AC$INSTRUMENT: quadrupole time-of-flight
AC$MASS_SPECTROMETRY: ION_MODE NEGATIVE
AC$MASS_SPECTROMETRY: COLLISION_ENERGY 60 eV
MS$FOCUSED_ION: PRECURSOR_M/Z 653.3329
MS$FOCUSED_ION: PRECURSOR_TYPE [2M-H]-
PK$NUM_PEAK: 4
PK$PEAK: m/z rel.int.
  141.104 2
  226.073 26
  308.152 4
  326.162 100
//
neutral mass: 327.1695
formula: C17H21N5O2
precursor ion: C34H41N10O4-
smiles: CC(C)C(CO)CNc1nc2c(cnn2-c2ccccc2)c(=O)[nH]1
